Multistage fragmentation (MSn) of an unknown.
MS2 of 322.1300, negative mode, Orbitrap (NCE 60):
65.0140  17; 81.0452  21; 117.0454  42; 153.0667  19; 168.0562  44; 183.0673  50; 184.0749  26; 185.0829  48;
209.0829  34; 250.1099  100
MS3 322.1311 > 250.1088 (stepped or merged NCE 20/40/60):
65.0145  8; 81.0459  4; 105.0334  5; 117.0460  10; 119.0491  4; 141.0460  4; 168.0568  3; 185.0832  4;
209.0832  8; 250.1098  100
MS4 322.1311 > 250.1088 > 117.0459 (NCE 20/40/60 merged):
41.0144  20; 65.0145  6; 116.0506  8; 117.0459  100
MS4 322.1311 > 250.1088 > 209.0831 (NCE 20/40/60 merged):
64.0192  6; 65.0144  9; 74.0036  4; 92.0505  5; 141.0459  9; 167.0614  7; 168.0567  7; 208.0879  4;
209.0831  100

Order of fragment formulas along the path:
C17H16N5O2- -(C3H4O2)-> C14H12N5- -(C7H7N3)-> C7H5N2-
C17H16N5O2- -(C3H4O2)-> C14H12N5- -(C2H3N)-> C12H9N4-
adduct	[M-H]-
formula	C17H17N5O2
smiles	CCOC(=O)c1cnn(-c2cc(Nc3ccccc3)ncn2)c1C
name	ethyl 1-(6-anilino-4-pyrimidinyl)-5-methyl-1H-pyrazole-4-carboxylate
